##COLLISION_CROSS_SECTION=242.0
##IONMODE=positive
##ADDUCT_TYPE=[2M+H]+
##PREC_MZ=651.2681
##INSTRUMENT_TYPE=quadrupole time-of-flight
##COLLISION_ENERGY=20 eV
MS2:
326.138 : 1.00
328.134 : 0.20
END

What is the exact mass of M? 325.1306. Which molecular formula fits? C14H20ClN5O2. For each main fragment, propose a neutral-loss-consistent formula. 326.138 C14H21ClN5O2+.
